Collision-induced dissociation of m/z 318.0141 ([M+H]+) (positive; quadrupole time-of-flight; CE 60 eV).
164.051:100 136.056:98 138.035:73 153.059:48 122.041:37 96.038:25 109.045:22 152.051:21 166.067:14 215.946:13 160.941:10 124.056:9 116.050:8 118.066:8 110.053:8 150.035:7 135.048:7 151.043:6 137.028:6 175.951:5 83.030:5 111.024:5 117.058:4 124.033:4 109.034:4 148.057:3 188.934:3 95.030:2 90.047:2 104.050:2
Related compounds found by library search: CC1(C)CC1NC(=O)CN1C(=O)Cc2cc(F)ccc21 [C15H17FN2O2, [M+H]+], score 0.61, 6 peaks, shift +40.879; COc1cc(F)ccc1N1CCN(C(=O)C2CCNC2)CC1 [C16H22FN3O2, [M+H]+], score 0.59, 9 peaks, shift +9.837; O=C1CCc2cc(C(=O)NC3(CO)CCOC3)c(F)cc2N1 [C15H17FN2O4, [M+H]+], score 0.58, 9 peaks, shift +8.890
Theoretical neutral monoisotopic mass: 317.0063
Based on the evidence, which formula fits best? C12H13BrFNO3
What's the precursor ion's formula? C12H14BrFNO3+
Substructure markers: 109.045 = fluorobenzyl
Detected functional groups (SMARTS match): amide, benzene ring, aryl fluoride, aryl bromide
Can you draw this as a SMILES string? CCOCC(=O)N1CCOc2cc(F)c(Br)cc21
Putative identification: 1-(6-bromo-7-fluoro-3,4-dihydro-2H-1,4-benzoxazin-4-yl)-2-ethoxyethan-1-one
